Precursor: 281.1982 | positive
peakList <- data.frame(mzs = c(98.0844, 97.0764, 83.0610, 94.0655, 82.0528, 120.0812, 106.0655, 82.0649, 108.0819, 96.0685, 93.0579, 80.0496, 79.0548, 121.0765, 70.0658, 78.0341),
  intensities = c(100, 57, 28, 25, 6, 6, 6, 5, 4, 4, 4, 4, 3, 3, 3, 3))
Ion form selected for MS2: [M+H]+
Top-ranked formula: C14H24N4O2
Write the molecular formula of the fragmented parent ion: C14H25N4O2+
Deduced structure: COC1(CN2CCN(C)C(c3nc(C)no3)C2)CCC1
Which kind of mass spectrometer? Bruker timsTOF Pro 2
Energy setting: 60 eV
Collision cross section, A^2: 162.3
